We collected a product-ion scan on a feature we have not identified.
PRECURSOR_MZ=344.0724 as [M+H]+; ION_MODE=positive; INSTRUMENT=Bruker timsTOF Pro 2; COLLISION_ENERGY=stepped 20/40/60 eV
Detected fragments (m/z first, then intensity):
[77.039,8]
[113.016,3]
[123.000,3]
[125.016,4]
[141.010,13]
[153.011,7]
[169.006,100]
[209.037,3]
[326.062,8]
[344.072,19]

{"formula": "C15H18ClNO4S", "smiles": "C=CCN(Cc1cc(C(=O)O)ccc1Cl)C1CCS(=O)(=O)C1", "name": "4-chloro-3-{[(1,1-dioxo-1lambda6-thiolan-3-yl)(prop-2-en-1-yl)amino]methyl}benzoic acid"}
